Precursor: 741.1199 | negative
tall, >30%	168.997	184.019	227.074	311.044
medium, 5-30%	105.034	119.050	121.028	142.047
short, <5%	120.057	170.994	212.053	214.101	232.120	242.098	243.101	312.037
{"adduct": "[2M-H]-", "formula": "C16H15F2NO5S", "smiles": "COc1ccc(CC(=O)O)cc1S(=O)(=O)N(C)c1ccc(F)c(F)c1", "instrument": "Bruker timsTOF Pro 2", "collision_energy": "60 eV", "ccs": "244.7"}
